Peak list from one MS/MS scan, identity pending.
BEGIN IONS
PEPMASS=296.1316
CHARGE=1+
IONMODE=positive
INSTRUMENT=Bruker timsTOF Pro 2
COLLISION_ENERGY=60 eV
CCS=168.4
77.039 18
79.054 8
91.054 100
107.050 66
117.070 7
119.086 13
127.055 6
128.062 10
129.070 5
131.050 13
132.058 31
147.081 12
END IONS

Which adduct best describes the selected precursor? [M+H]+. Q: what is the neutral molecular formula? C15H21NO3S. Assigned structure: CC(CS(C)=O)C(=O)NC1CCCOc2ccccc21.
